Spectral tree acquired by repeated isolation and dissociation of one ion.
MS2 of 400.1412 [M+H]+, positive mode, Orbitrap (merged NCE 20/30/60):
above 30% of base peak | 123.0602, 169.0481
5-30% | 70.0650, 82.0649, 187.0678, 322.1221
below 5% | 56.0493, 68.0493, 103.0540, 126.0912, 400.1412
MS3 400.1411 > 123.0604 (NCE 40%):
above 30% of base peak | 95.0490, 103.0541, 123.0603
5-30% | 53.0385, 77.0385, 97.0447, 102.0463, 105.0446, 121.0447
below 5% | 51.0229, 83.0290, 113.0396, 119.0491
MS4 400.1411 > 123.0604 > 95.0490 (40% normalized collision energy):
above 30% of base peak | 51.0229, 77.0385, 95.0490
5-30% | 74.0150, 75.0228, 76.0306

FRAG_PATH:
C17H21F3N5OS+ -(C9H13F2N5OS)-> C8H8F+
Formula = C17H20F3N5OS
Smiles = n1nn(C2CCNC2)c(C(F)F)c1C(=O)NCc1ccc(F)cc1CSC
